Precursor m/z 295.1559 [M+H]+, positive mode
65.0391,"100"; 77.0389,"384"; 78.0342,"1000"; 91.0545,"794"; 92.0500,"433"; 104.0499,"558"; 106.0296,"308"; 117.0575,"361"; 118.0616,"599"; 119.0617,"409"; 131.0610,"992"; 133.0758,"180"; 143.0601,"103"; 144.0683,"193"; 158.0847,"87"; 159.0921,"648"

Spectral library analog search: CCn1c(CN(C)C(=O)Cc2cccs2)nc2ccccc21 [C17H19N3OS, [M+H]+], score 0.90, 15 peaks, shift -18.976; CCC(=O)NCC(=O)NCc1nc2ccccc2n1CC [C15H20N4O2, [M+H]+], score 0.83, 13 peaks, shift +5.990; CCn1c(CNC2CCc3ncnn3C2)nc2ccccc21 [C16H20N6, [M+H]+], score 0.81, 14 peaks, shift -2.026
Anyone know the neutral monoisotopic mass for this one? 294.1481
Proposed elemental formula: C17H18N4O
Characteristic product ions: 77.0389 = phenyl
Structure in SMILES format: CCn1c(CN(C)C(=O)c2cccnc2)nc2ccccc21
MS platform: Bruker timsTOF Pro 2
Energy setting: 60 eV
Collision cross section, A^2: 171.2
